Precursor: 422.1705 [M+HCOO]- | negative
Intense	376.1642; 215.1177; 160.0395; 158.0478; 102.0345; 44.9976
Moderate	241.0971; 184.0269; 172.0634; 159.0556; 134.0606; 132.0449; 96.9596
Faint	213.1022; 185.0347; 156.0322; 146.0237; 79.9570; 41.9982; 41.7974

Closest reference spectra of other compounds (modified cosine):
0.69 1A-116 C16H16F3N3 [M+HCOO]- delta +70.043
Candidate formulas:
C15H28FN5OS2 (+1.0 ppm), C14H30ClF2N3O2S (+2.0 ppm), C12H26F3N5O3S (+3.8 ppm), C22H23N3O3 (-4.4 ppm); 34 CHNOPSFCl formulas within 5 ppm
What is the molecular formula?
C22H23N3O3
Neutral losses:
CH2O2 (formic acid from the adduct) to 376.1642
Structure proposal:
CC(C)Cn1nc(CC(=O)NCC(=O)c2ccccc2)c2ccccc2c1=O
What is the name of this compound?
EiM08-38448
Instrument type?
Orbitrap ID-X, MSn scans merged into one pseudo-MS2
CE:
stepped or merged NCE 15/20/40/60
